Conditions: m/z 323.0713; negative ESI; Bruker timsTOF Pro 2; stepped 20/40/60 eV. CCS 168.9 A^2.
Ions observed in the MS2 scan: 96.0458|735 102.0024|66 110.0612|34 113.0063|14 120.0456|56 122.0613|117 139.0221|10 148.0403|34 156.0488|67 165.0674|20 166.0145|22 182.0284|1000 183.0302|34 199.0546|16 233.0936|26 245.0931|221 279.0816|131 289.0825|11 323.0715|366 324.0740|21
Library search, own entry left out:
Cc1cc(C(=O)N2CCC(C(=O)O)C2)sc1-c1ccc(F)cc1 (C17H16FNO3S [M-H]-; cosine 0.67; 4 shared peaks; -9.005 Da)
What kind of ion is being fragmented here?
[M-H]-
Neutral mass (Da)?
324.0780
Formula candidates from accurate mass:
C22H12O3 (-0.2 ppm), C14H16N2O5S (+1.8 ppm), C9H17ClN6O3S (+4.4 ppm); 86 CHNOPSFCl formulas within 10 ppm
What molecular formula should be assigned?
C14H16N2O5S
Identify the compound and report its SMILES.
o1c(CNC(=O)C2CSC3(C)CCC(=O)N23)ccc1C(=O)O
